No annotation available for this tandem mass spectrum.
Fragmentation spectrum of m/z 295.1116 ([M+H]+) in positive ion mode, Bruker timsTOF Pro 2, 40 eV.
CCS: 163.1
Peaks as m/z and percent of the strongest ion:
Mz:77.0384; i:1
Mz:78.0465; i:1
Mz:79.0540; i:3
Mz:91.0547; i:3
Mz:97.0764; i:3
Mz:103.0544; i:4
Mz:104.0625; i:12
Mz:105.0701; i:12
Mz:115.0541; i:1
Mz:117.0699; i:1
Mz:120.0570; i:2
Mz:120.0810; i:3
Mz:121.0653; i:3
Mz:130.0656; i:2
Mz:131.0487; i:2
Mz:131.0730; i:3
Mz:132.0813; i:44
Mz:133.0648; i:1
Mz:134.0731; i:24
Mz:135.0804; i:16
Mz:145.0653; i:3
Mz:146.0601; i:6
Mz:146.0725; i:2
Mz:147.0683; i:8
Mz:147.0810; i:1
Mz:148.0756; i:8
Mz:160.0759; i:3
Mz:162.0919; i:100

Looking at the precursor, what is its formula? C14H19N2O3S+. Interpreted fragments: 162.0919 C10H12NO+; 135.0804 C9H11O+; 134.0731 C9H10O+; 132.0813 C9H10N+; 105.0701 C8H9+. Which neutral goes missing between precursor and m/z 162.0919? C4H7NO2S. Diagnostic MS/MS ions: 91.0547 = benzyl/tropylium. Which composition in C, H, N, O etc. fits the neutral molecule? C14H18N2O3S. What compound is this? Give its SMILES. COc1cccc2c1CCN(S(=O)(=O)CCCC#N)C2.
